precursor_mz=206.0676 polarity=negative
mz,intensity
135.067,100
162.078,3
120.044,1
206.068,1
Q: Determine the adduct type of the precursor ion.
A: [M-H]-
Q: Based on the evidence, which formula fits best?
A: C8H9N5O2
Q: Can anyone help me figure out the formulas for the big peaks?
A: 162.078 C7H8N5-
Q: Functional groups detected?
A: carboxylic acid, pyrazole
Q: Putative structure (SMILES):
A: C(=O)(O)c1c(C)nn(C)c1-n1cncn1
Q: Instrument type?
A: Orbitrap ID-X
Q: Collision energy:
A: 20% (normalized)
